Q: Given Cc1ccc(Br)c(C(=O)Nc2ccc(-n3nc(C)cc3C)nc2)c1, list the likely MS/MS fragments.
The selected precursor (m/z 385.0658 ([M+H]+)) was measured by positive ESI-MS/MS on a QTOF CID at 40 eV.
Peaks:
196.960(100)[C8H6BrO+] 385.066(90)[C18H18BrN4O+] 190.098(42) 149.071(20) 344.040(20) 121.076(19) 215.093(18)[C11H11N4O+]
